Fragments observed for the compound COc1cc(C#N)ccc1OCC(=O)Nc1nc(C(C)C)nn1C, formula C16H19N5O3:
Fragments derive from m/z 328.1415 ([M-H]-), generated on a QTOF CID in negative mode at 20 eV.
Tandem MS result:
30-100% | 148.040
5-30% | 133.017 268.120 270.136 328.142
Ion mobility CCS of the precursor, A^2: 254.1
